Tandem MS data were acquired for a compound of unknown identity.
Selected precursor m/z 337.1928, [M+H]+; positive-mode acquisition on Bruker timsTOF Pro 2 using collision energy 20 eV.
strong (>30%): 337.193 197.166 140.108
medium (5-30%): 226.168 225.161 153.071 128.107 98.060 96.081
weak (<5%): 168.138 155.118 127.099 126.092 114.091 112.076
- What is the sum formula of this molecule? C18H25FN2O3
- Which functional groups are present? amide, secondary amine, benzene ring, aryl fluoride
- What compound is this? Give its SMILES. CC(C)(Oc1ccc(F)cc1)C(=O)N1CC(NC2CCOCC2)C1
